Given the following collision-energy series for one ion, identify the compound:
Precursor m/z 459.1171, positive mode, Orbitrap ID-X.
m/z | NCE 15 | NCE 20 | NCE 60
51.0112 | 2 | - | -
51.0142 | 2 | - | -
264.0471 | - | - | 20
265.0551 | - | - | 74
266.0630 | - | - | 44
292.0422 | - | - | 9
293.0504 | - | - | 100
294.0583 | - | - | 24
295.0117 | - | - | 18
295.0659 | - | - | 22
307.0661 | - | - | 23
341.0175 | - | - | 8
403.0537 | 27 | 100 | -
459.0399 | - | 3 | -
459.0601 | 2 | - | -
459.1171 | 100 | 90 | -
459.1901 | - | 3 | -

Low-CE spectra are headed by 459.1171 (C21H23N4O4S2+); high-CE spectra are headed by 293.0504 (C15H9N4OS+).
{"adduct": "[M+H]+", "fragments": "403.0537 C17H15N4O4S2+; 307.0661 C16H11N4OS+; 295.0659 C15H11N4OS+; 295.0117 C14H7N4S2+; 293.0504 C15H9N4OS+; 265.0551 C14H9N4S+", "formula": "C21H22N4O4S2", "name": "RIP2 kinase inhibitor 1", "smiles": "CC(C)(C)S(=O)(=O)c1cc2c(Nc3ccc4scnc4c3)ncnc2cc1OCCO"}
